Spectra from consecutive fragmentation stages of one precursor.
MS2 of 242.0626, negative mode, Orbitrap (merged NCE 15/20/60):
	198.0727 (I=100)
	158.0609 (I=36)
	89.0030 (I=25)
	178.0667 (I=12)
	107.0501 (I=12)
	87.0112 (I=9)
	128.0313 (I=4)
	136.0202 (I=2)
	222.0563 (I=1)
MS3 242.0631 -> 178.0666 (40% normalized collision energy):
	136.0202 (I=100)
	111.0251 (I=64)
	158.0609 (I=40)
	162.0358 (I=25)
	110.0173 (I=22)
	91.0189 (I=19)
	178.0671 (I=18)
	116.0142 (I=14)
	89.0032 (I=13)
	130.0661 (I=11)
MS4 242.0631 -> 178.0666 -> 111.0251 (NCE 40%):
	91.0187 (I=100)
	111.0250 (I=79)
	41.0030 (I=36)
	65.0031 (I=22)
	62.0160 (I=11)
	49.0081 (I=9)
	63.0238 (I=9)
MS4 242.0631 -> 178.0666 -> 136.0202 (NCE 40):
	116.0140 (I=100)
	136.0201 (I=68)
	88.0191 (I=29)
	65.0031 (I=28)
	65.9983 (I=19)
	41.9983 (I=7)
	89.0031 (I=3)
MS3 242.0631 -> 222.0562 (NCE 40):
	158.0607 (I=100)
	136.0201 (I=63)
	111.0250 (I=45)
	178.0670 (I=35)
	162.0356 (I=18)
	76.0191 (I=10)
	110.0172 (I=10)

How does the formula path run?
C11H10F2NO3- -(CHFO2)-> C10H9FNO- -(C4H5N)-> C6H4FO-
C11H10F2NO3- -(CHFO2)-> C10H9FNO- -(C3H6)-> C7H3FNO-
C11H10F2NO3- -(FH)-> C11H9FNO3-
Question: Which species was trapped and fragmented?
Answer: [M-H]-
Question: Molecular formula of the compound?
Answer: C11H11F2NO3
Question: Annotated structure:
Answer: CC(C)C(=O)Nc1cc(C(=O)O)c(F)cc1F
